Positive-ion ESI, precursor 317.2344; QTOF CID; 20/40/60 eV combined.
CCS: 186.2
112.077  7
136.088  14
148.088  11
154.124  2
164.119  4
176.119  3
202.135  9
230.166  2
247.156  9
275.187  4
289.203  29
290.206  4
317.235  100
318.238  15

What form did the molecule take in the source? [M+H]+. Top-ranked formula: C18H28N4O. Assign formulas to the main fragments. 289.203 C16H25N4O+, 148.088 C8H10N3+, 136.088 C7H10N3+. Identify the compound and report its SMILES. Cc1cc(N2CC(C)C(N3CCOCC3)C2)nc(C2CCC2)n1.
